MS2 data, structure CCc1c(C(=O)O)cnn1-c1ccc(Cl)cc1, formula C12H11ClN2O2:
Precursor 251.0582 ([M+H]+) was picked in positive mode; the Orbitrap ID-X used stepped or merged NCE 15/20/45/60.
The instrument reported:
> m/z:251.0580 RelativeIntensity:1.00 label:C12H12ClN2O2+
> m/z:117.0570 RelativeIntensity:0.10
> m/z:207.0683 RelativeIntensity:0.08 label:C11H12ClN2+
> m/z:138.0102 RelativeIntensity:0.07
> m/z:130.0648 RelativeIntensity:0.06
> m/z:179.0370 RelativeIntensity:0.06 label:C9H8ClN2+
> m/z:139.0055 RelativeIntensity:0.06
> m/z:129.0098 RelativeIntensity:0.05
> m/z:166.0418 RelativeIntensity:0.04
> m/z:191.0369 RelativeIntensity:0.03 label:C10H8ClN2+
> m/z:192.0447 RelativeIntensity:0.03 label:C10H9ClN2+
> m/z:152.0260 RelativeIntensity:0.02
> m/z:125.0149 RelativeIntensity:0.02 label:C7H6Cl+
> m/z:150.0102 RelativeIntensity:0.02
> m/z:151.0180 RelativeIntensity:0.02
> m/z:164.0260 RelativeIntensity:0.02
